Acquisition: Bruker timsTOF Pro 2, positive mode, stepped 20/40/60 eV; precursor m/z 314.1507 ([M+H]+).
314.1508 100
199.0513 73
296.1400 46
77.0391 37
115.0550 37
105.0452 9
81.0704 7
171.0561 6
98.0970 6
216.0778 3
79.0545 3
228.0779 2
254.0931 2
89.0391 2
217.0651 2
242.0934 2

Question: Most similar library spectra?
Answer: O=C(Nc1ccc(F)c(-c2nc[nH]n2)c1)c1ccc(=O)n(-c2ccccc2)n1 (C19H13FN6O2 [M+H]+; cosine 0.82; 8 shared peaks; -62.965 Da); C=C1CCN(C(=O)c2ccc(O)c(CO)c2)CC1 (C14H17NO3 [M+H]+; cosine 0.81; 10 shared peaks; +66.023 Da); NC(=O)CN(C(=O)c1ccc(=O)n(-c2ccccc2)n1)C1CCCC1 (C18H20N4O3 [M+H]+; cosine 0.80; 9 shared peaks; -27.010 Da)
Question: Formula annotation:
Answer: C17H19N3O3
Question: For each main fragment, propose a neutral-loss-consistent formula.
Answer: 296.1400 C17H18N3O2+, 199.0513 C11H7N2O2+, 171.0561 C10H7N2O+, 81.0704 C6H9+, 77.0391 C6H5+
Question: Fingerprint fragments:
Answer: 77.0391 = phenyl
Question: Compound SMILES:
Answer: CC1CCC(O)CN1C(=O)c1ccc(=O)n(-c2ccccc2)n1
